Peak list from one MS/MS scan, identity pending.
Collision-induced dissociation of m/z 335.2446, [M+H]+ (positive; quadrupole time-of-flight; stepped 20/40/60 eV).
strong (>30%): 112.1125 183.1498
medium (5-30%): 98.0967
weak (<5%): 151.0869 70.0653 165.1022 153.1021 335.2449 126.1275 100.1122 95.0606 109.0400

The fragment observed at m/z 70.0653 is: C4H8N+
Seeing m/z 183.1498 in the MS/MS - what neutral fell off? C8H12N2O
Assigned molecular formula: C18H30N4O2
RDB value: 6
SMILES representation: CC1CCN(C(=O)C(C)NCC2CCOC2c2cnn(C)c2)CC1
